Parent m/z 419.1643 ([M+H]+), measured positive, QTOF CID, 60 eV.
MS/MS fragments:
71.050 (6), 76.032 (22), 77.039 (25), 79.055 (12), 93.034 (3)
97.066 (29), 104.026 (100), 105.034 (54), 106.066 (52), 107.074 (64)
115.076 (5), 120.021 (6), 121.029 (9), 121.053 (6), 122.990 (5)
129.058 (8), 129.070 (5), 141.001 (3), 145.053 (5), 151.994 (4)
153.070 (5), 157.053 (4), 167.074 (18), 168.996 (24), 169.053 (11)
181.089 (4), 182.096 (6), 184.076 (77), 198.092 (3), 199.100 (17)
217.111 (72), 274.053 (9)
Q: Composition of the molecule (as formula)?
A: C21H26N2O5S
Q: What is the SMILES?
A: COCC(NC(=O)c1cccc(S(=O)(=O)N(C)c2ccccc2)c1)C1CCCO1
